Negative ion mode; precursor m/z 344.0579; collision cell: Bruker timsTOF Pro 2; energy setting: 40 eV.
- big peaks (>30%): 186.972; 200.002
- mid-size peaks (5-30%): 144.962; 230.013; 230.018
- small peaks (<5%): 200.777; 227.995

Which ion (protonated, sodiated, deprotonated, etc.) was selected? [M-H]-. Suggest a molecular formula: C14H17Cl2N3O3. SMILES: NC(=O)NC(=O)CCN1CCOC(c2ccc(Cl)c(Cl)c2)C1.
